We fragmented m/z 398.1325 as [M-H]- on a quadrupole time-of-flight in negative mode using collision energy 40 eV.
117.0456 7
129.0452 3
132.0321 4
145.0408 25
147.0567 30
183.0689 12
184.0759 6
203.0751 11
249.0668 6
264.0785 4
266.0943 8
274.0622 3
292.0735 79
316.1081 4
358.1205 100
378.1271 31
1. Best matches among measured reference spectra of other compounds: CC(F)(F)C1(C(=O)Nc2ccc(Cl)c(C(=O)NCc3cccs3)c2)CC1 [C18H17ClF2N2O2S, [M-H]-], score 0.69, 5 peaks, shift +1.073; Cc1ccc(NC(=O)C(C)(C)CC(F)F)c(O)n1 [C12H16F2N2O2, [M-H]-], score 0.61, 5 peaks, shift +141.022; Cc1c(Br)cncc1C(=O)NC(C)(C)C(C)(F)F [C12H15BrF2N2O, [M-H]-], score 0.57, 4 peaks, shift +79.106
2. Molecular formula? C21H19F2N3O3
3. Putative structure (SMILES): CC(F)(F)C1(C(=O)Nc2ccc(C(=O)N3CC(=O)Nc4ccccc43)cc2)CC1
